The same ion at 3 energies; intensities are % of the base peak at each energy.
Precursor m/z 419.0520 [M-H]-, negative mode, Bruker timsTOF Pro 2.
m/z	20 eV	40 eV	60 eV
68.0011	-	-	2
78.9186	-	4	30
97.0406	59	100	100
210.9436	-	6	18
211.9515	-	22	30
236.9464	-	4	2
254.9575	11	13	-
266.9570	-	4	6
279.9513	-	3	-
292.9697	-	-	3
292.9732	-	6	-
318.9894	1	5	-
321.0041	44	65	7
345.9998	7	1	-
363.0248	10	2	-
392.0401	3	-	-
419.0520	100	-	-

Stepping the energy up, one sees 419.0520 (C18H17BrFN4O2-) lose its lead to 97.0406 (C4H5N2O-).
{"fragments": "321.0041 C14H11BrFN2O-; 254.9575 C9H5BrFN2O-; 211.9515 C8H4BrFN-; 210.9436 C8H3BrFN-; 97.0406 C4H5N2O-; 78.9186 Br-", "formula": "C18H18BrFN4O2", "smiles": "CCc1nc(C2CCCCN2C(=O)c2cc3c(F)cc(Br)cc3[nH]2)no1"}
